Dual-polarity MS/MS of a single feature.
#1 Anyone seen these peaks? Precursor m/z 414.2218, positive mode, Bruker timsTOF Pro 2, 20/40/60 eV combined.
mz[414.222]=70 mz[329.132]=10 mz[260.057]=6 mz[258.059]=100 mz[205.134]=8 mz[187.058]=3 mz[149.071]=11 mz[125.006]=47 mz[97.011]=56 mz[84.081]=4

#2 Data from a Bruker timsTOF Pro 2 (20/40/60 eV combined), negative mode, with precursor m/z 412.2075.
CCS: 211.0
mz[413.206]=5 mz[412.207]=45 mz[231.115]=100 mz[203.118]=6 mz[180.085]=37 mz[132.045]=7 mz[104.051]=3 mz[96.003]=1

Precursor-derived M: 413.2145 from 414.2218 as [M+H]+; 413.2148 from 412.2075 as [M-H]-.
formula	C23H31N3O2S
fragments	from the [M-H]- precursor, 231.115 C13H15N2O2-; 203.118 C12H15N2O-; 180.085 C10H14NS-; 132.045 C8H6NO-
smiles	CCC(C)NC(=O)c1cccc(CNC(=O)c2ccc(CN3CCCCC3)s2)c1
